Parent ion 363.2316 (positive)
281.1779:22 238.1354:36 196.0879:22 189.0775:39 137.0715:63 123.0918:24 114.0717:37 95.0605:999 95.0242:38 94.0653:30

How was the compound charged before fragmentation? [M+H]+. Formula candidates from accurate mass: C20H30F4O (+2.9 ppm), C20H33F3S (-3.3 ppm), C18H27FN6O (+3.5 ppm), C18H35O5P (+5.8 ppm); 29 CHNOPSFCl formulas within 10 ppm. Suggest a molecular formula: C18H27FN6O. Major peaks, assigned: 238.1354 C12H17FN3O+, 137.0715 C7H9N2O+, 114.0717 C6H9FN+, 95.0605 C5H7N2+, 95.0242 C4H3N2O+. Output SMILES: CC(C)n1nccc1C(=O)N(C)CC1CC(F)CN1Cc1nccn1C. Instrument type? Bruker timsTOF Pro 2. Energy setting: 40 eV. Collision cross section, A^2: 181.3.
